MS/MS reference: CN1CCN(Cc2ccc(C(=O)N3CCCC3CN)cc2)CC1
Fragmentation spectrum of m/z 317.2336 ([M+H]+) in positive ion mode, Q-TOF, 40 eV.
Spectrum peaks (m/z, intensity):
"mz","Relative intensity %","annotation"
"70.0650","59","C4H8N+"
"84.0808","70","C5H10N+"
"91.0541","31","C7H7+"
"97.0760","56","C5H9N2+"
"98.0841","77","C5H10N2+"
"105.0333","46","C7H5O+"
"111.0916","51","C6H11N2+"
"119.0494","61","C8H7O+"
"120.0807","24","C8H10N+"
"125.0714","23","C6H9N2O+"
"131.0493","26","C9H7O+"
"132.0452","21","C8H6NO+"
"148.0764","23","C9H10NO+"
"158.0607","58","C10H8NO+"
"160.0759","18","C10H10NO+"
"174.0915","26","C11H12NO+"
"188.1075","30","C12H14NO+"
"189.1385","44","C12H17N2+"
"217.1343","100","C13H17N2O+"
"300.2078","39","C18H26N3O+"
